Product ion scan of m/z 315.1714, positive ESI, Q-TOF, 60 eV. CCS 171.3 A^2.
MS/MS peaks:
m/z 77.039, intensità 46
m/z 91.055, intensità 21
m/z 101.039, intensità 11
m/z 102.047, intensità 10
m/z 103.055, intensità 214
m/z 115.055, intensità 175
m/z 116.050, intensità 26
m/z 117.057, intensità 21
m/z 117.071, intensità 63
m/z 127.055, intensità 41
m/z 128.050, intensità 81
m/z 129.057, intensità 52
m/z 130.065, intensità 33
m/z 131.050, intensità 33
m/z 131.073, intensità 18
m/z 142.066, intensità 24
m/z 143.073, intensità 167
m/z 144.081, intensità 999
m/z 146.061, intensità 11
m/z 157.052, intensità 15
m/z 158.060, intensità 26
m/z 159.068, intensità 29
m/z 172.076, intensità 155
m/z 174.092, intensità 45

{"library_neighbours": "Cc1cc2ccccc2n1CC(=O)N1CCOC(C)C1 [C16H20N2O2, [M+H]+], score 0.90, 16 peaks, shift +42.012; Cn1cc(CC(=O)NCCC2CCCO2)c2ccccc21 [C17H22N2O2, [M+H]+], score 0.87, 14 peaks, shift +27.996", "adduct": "[M+H]+", "candidate_formulas": "C11H28ClN4O2P (+0.9 ppm), C18H22N2O3 (+3.4 ppm), C13H28F2N2S2 (-6.6 ppm), C12H23N6O2P (+6.7 ppm); 36 CHNOPSFCl formulas within 10 ppm", "formula": "C18H22N2O3", "fragments": "172.076 C11H10NO+, 144.081 C10H10N+, 143.073 C10H9N+, 129.057 C9H7N+, 128.050 C9H6N+", "smiles": "c1(C)c(C(=O)N2CCCC(C)(O)C2)c2ccccc2n(C)c1=O"}
